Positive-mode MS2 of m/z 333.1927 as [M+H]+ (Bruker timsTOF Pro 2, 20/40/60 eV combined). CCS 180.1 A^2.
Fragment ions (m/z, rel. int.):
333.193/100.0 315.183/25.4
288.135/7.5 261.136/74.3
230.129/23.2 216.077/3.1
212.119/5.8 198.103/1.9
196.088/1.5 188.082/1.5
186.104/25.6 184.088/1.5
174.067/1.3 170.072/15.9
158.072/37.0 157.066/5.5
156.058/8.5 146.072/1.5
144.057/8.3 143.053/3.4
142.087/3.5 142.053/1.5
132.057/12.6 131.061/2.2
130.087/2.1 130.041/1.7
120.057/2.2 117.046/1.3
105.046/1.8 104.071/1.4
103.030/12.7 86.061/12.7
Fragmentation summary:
315.183 C17H23N4O2+, 261.136 C13H17N4O2+, 230.129 C13H16N3O+, 186.104 C11H12N3+, 158.072 C9H8N3+
Formula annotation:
C17H24N4O3
Substructures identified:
amide; nitrile; pyridine; morpholine
What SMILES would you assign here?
CN(C)C(=O)COCC1CN(c2cc(C#N)ccn2)CC(C)(C)O1
